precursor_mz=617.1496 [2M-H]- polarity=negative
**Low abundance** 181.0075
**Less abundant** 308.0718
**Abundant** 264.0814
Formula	C13H15N3O4S
Precursor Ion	C26H29N6O8S2-
Fragments	264.0814 C12H14N3O2S-
Smiles	c1nc(C)c(C#N)cc1S(=O)(=O)N1CC(C)C(C(=O)O)C1
Instrument	Bruker timsTOF Pro 2
Collision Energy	40 eV
Ccs	224.7
